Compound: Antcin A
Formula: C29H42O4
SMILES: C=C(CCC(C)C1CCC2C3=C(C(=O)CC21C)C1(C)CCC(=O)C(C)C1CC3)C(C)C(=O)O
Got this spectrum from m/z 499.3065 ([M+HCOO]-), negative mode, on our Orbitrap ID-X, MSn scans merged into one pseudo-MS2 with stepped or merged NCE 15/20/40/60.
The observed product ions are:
strong (>30%): 409.3110 [C28H41O2-] 453.3007 [C29H41O4-]
medium (5-30%): 257.1545 [C17H21O2-] 271.1700 [C18H23O2-] 393.2796 [C27H37O2-]
weak (<5%): 71.0502 [C4H7O-] 83.0501 [C5H7O-] 111.0815 [C7H11O-] 121.0660 [C8H9O-] 123.0816 [C8H11O-] 147.0815 [C10H11O-] 269.1909 [C19H25O-] 282.1626 [C19H22O2-] 377.2485 [C26H33O2-]
